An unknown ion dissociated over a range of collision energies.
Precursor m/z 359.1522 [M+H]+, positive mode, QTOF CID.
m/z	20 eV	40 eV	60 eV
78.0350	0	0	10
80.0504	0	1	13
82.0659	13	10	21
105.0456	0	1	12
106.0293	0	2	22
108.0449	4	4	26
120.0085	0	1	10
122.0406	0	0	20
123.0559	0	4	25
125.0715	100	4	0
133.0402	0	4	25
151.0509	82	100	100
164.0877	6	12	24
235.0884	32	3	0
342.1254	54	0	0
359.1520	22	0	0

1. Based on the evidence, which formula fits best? C18H19FN4O3
2. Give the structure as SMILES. Cn1cc(C(N)=O)cc1C(=O)NC1CCCN(c2ccccc2F)C1=O
